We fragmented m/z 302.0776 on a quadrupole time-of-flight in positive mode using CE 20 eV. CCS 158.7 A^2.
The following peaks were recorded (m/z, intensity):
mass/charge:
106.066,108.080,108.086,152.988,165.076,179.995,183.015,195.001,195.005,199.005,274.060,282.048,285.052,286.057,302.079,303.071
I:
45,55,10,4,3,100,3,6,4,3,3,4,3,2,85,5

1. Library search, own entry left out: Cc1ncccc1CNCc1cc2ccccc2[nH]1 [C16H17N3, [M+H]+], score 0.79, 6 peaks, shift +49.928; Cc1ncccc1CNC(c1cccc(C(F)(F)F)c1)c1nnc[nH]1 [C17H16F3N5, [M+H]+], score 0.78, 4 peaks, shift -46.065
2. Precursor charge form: [M+H]+
3. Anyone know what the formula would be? C15H15N3S2
4. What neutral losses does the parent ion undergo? H3N (ammonia) to 285.052
5. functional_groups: secondary amine; pyridine; thiophene; thiazole
6. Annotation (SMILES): Cc1ccc(CNCc2csc(-c3cccs3)n2)cn1
